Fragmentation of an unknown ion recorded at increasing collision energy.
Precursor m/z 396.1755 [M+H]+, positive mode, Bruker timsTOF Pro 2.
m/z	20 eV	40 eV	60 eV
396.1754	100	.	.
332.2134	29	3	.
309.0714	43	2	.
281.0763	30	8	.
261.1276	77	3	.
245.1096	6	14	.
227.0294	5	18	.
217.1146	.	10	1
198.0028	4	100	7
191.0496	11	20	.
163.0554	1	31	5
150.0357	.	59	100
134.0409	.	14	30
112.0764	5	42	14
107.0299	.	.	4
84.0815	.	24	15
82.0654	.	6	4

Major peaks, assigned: 309.0714 C14H14FN2O3S+; 281.0763 C13H14FN2O2S+; 198.0028 C8H5FNO2S+; 134.0409 C8H5FN+; 112.0764 C6H10NO+; 84.0815 C5H10N+. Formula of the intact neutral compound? C19H26FN3O3S. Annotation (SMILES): C1CC(C(=O)NC(C)C(C)C)CCN1S(=O)(=O)c1c[nH]c2cccc(F)c12.
